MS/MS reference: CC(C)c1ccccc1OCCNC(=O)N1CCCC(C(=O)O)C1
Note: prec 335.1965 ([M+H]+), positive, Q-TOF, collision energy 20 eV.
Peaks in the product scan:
84.081=3 [C5H10N+]  112.077=4 [C6H10NO+]  128.072=24 [C6H10NO2+]  130.087=30 [C6H12NO2+]  156.066=34 [C7H10NO3+]  180.139=24 [C11H18NO+]  181.098=21 [C9H13N2O2+]  199.109=87 [C9H15N2O3+]  317.186=3 [C18H25N2O3+]  335.197=100 [C18H27N2O4+]
CCS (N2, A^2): 179.9
